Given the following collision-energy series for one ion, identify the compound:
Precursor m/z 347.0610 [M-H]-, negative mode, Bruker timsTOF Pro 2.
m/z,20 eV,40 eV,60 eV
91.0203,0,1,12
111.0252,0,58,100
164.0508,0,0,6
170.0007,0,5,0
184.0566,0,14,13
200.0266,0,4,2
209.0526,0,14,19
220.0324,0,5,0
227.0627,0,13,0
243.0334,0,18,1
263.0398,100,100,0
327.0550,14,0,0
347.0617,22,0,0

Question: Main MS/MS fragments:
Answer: 327.0550 C17H12ClN2O3-, 111.0252 C6H4FO-
Question: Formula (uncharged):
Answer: C17H14ClFN2O3
Question: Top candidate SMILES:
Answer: NC(=O)c1ccc(Cl)c(NC(=O)C2(Oc3ccccc3F)CC2)c1
